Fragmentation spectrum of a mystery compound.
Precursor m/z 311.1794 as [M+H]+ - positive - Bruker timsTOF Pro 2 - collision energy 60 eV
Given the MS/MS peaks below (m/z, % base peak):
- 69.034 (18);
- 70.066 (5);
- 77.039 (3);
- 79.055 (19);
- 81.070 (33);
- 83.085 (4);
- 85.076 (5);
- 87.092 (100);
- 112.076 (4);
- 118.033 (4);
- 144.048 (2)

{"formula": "C16H26N2O2S", "name": "2-[(cyclopentylmethyl)sulfanyl]-1-(4-cyclopropanecarbonylpiperazin-1-yl)ethan-1-one", "smiles": "O=C(CSCC1CCCC1)N1CCN(C(=O)C2CC2)CC1"}
